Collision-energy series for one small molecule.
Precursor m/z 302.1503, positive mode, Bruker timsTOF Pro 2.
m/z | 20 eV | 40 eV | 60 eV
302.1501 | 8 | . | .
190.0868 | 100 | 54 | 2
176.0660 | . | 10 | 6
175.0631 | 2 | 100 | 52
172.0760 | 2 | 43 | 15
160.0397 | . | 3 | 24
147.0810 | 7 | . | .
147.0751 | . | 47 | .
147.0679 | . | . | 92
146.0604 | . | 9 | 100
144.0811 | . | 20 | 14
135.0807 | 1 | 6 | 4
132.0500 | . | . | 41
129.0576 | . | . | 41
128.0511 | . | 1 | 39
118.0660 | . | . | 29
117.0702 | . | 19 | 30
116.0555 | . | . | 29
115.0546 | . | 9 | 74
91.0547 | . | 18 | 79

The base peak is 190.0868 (C11H12NO2+) when the collision energy is low and 146.0604 (C9H8NO+) when it is high.
ADDUCT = [M+H]+
FRAGMENTS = 190.0868 C11H12NO2+; 175.0631 C10H9NO2+; 172.0760 C11H10NO+; 160.0397 C9H6NO2+; 147.0679 C9H9NO+; 146.0604 C9H8NO+; 144.0811 C10H10N+; 129.0576 C9H7N+
FORMULA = C16H19N3O3
SMILES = COc1cccc2c1CCN(C(=O)Nc1c(C)noc1C)C2
